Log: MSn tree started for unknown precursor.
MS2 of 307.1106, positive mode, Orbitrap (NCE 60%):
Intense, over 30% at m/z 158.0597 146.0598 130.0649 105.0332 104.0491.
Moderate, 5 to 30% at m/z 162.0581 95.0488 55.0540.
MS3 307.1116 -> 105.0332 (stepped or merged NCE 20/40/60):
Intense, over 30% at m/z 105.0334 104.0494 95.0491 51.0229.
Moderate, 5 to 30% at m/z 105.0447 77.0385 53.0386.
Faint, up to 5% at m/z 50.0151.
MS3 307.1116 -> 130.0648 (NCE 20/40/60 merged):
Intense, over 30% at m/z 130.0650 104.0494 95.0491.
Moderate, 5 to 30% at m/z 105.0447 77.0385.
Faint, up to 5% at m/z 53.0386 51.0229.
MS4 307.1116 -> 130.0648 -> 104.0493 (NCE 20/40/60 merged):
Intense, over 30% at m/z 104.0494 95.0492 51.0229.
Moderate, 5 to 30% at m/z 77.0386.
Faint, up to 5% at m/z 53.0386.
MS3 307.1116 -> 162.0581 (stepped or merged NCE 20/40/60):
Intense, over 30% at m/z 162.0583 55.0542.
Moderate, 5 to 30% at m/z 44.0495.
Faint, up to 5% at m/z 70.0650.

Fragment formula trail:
C15H19N2O3S+ -(C6H11NO3S)-> C9H8N+ -(C2H2)-> C7H6N+
C15H19N2O3S+ -(C9H7NO)-> C6H12NO2S+
Determine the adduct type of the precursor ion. [M+H]+. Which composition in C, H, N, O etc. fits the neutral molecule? C15H18N2O3S. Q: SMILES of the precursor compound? CN(Cc1cnc(-c2ccccc2)o1)C1CCS(=O)(=O)C1.
